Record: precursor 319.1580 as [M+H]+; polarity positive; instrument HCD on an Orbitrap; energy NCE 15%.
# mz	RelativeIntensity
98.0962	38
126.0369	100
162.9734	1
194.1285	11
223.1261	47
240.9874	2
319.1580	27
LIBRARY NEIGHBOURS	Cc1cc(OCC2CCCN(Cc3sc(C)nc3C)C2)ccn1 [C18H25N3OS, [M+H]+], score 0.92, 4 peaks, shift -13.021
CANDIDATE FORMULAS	C16H22N4OS (-2.2 ppm), C18H23ClN2O (+2.6 ppm), C8H21ClF2N8O (+3.9 ppm); 18 CHNOPSFCl formulas within 5 ppm
FORMULA	C16H22N4OS
FRAGMENTS	223.1261 C12H19N2S+, 194.1285 C10H16N3O+, 126.0369 C6H8NS+, 98.0962 C6H12N+
SMILES	C1(COc2cnccn2)CCN(Cc2sc(C)nc2C)CC1
